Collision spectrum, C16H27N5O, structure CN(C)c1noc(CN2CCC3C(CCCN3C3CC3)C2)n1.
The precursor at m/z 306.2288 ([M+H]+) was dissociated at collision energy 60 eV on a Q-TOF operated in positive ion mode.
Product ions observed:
#Ion m/z	Int.	Annotation
67.055	17	C5H7+
70.065	53	C4H8N+
77.038	22	C6H5+
79.054	15	C6H7+
80.050	13	C5H6N+
82.065	19	C5H8N+
91.055	17	C7H7+
94.066	36	C6H8N+
95.086	10	C7H11+
96.081	45	C6H10N+
98.071	15	C4H8N3+
108.081	33	C7H10N+
110.097	100	C7H12N+
112.113	11	C7H14N+
120.081	20	C8H10N+
122.097	16	C8H12N+
124.113	14	C8H14N+
134.096	15	C9H12N+
136.113	46	C9H14N+
150.128	13	C10H16N+
